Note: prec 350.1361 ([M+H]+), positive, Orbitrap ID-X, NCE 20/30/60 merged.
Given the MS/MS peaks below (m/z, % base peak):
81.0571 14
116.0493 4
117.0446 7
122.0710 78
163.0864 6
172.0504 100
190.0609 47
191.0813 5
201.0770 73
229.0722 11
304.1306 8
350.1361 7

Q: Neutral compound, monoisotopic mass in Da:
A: 349.1287
Q: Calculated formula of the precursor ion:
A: C17H16N7O2+
Q: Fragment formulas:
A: 201.0770 C10H9N4O+, 172.0504 C9H6N3O+, 122.0710 C6H8N3+
Q: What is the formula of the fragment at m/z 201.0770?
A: C10H9N4O+
Q: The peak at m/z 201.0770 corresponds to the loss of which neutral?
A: C7H7N3O
Q: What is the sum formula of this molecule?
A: C17H15N7O2
Q: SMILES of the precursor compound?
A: Cn1cccc1-c1noc(CNC(=O)c2cnn(-c3ccccc3)n2)n1
